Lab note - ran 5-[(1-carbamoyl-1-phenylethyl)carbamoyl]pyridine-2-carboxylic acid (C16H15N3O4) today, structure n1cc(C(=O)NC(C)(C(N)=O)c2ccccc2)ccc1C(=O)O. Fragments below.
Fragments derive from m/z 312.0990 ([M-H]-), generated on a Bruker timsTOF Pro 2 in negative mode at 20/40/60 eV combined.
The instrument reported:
- + (0-5%): 118.0657 [C8H8N-],183.0688
- ++ (5-30%): 78.0358 [C5H4N-],209.0725 [C13H9N2O-],312.0997 [C16H14N3O4-]
- +++ (30-100%): 225.1036 [C14H13N2O-],268.1093 [C15H14N3O2-],269.0959 [C15H13N2O3-]
